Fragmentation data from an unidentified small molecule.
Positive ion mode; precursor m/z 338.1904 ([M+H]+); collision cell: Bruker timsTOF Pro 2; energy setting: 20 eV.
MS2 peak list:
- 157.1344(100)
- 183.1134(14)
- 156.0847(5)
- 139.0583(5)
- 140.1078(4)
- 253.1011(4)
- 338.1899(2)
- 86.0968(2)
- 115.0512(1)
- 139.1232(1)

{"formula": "C17H27N3O2S", "smiles": "Cc1ccc(CC(C)NC(=O)NCCC(=O)NC2CCCC2)s1"}
